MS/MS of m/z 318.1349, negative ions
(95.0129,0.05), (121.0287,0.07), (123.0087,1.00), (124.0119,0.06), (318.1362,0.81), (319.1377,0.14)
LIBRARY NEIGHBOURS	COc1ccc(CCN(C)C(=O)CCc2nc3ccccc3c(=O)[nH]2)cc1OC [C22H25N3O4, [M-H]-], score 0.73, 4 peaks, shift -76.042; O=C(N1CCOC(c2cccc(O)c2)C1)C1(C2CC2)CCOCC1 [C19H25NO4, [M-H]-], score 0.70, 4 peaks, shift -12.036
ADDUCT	[M-H]-
CANDIDATE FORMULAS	C17H21NO5 (+0.6 ppm), C18H17N5O (-3.6 ppm), C10H18FN7O4 (+5.5 ppm); 36 CHNOPSFCl formulas within 10 ppm
FORMULA	C17H21NO5
SMILES	O=C(C1COc2ccc(O)cc2O1)N1CC(C2CCOCC2)C1
INSTRUMENT	Bruker timsTOF Pro 2
COLLISION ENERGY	20 eV
CCS	175.2
